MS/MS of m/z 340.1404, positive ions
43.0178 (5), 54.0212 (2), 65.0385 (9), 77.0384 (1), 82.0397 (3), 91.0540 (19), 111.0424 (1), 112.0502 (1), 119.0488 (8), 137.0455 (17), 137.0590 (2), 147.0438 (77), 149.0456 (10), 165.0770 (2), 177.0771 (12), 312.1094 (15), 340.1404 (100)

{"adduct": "[M+H]+", "formula": "C17H17N5O3", "fragments": "312.1094 C15H14N5O3+, 177.0771 C8H9N4O+, 147.0438 C9H7O2+, 137.0455 C5H5N4O+, 91.0540 C7H7+", "smiles": "CCOc1nccn2c(CNC(=O)c3ccc(C(C)=O)cc3)nnc12", "instrument": "Orbitrap ID-X, MSn scans merged into one pseudo-MS2", "collision_energy": "NCE 15/20/30/40/60 merged"}
